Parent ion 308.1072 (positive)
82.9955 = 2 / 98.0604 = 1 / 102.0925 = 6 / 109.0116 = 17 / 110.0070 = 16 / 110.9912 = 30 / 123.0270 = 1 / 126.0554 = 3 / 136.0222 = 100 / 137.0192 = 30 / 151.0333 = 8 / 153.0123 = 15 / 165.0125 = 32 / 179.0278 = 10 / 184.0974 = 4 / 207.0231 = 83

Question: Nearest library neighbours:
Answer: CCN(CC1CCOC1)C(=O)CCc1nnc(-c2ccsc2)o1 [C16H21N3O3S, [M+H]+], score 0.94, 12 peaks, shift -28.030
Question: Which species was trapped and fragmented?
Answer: [M+H]+
Question: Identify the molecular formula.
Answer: C14H17N3O3S
Question: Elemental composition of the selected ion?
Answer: C14H18N3O3S+
Question: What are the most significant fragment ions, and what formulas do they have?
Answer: 207.0231 C9H7N2O2S+, 165.0125 C7H5N2OS+, 137.0192 C6H5N2S+
Question: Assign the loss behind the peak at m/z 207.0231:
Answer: C5H11NO
Question: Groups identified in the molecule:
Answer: amide, morpholine, thiophene
Question: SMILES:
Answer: CC1COCCN1C(=O)CCc1nnc(-c2ccsc2)o1
Question: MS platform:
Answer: Bruker timsTOF Pro 2
Question: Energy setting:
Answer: 40 eV
Question: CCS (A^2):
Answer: 172.7
